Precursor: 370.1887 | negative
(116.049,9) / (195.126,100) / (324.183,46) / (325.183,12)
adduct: [M+HCOO]-
neutral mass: 325.1903
formula: C18H23N5O
smiles: C(Cc1cccc(C#N)c1)NC(=O)NCc1nccn1CC(C)C
instrument: Bruker timsTOF Pro 2
collision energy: 20 eV
ccs: 190.2
